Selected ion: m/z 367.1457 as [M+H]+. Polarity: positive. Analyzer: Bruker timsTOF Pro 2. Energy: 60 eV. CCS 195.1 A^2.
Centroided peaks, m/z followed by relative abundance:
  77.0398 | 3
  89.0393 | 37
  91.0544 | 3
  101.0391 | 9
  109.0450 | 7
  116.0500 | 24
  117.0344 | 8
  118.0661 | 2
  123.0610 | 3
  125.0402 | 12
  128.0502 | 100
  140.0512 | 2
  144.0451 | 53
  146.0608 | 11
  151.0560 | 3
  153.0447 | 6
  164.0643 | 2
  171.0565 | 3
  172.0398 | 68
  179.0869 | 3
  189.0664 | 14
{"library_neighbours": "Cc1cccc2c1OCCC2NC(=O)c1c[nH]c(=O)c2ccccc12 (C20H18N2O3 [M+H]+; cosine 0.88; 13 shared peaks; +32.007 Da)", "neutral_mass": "366.1380", "formula": "C21H19FN2O3", "precursor_ion": "C21H20FN2O3+", "fragments": "189.0664 C10H9N2O2+, 172.0398 C10H6NO2+, 116.0500 C8H6N+", "smiles": "CC1(C)CC(NC(=O)c2c[nH]c(=O)c3ccccc23)c2ccc(F)cc2O1"}
